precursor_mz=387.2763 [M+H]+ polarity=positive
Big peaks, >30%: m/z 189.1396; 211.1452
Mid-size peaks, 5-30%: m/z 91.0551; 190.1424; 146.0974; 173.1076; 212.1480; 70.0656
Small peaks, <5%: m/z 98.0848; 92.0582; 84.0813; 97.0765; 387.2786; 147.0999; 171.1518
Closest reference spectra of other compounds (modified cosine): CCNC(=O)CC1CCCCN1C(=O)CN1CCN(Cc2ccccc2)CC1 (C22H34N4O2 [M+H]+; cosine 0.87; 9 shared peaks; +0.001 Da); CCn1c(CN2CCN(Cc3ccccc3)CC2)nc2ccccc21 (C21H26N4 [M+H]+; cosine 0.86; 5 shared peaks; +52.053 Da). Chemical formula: C22H34N4O2. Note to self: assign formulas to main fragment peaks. 211.1452 C11H19N2O2+, 189.1396 C12H17N2+, 91.0551 C7H7+. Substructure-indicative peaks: 91.0551 = benzyl/tropylium; 70.0656 = pyrrolinium (proline/pyrrolidine immonium). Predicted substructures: amide; tertiary amine; benzene ring; piperazine; morpholine; pyrrolidine. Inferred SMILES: O=C(CN1CCN(Cc2ccccc2)CC1)N1CCCC1CN1CCOCC1. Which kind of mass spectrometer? Bruker timsTOF Pro 2. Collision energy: 40 eV. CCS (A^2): 203.3.
